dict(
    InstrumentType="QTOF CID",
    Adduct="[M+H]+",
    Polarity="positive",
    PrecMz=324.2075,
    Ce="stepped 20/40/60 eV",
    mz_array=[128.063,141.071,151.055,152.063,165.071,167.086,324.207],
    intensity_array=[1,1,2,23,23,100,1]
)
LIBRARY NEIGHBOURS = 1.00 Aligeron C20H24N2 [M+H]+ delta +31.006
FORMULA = C20H25N3O
PRECURSOR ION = C20H26N3O+
FRAGMENTS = 167.086 C13H11+, 165.071 C13H9+
GROUPS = amide, tertiary amine, benzene ring, piperazine
SMILES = CC(C(N)=O)N1CCN(C(c2ccccc2)c2ccccc2)CC1
